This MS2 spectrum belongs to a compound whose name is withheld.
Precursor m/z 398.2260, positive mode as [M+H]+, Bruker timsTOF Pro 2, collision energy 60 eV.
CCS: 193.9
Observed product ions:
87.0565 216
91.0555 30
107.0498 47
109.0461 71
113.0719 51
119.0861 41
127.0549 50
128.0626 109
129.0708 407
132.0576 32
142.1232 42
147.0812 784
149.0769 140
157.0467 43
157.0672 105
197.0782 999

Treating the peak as [M+H]+ leaves a neutral of 398.2260 - 1.0073 = 397.2187 Da.
Accurate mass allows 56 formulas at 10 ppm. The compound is C20H29F2N3O3 (+2.6 ppm, 7 rings plus double bonds).
Annotated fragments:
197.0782 C11H11F2O+, loss of C9H19N3O2
157.0467 C8H7F2O+, loss of C12H23N3O2
142.1232 C8H16NO+, loss of C12H14F2N2O2
119.0861 C9H11+, loss of C11H19F2N3O3
113.0719 C5H9N2O+, loss of C15H21F2NO2
87.0565 C3H7N2O+, loss of C17H23F2NO2
Fragment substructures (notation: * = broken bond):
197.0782 *C1CCCc2cc(OC(F)F)ccc21
157.0467 *Cc1cc(OC(F)F)ccc1*
142.1232 *CCN1CCOCC1(C)C
87.0565 *CCNC(=O)N*
Candidate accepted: CC1(C)COCCN1CCNC(=O)NC1CCCc2cc(OC(F)F)ccc21, C20H29F2N3O3.
